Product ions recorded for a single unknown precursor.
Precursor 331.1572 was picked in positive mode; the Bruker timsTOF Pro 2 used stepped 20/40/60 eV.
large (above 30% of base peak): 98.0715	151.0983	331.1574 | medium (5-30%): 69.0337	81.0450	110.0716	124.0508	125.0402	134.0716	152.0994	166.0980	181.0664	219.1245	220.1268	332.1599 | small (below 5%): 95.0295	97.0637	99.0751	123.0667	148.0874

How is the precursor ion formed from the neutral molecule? [M+H]+. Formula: C17H19FN4O2. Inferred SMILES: Cc1cc(NC(=O)CCCOc2cccc(F)c2)n(CCC#N)n1.
